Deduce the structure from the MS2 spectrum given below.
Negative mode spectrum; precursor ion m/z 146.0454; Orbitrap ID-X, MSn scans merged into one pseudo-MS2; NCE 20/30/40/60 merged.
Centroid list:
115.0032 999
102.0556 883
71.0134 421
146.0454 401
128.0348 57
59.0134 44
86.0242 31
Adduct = [M-H]-
Formula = C5H9NO4
Smiles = CNC(CC(=O)O)C(=O)O
Name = N-methyl-D-aspartic acid
